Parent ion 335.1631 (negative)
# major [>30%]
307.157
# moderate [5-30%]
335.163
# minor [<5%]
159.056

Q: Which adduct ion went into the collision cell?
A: [M-H]-
Q: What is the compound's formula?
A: C18H20N6O
Q: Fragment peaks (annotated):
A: 159.056 C9H7N2O-
Q: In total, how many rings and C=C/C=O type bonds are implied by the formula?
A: 12
Q: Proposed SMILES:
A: c1(C(=O)N2CCCC2c2c(C)n[nH]c2C)ccc(-n2ccnn2)cc1
Q: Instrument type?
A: Bruker timsTOF Pro 2
Q: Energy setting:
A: 20 eV
Q: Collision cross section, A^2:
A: 175.8
